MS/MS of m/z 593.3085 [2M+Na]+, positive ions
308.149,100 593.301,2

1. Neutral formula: C15H19N5O
2. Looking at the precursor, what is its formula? C30H38N10NaO2+
3. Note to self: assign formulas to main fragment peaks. 308.149 C15H19N5NaO+
4. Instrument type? Bruker timsTOF Pro 2
5. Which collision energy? 20 eV
6. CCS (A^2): 248.6
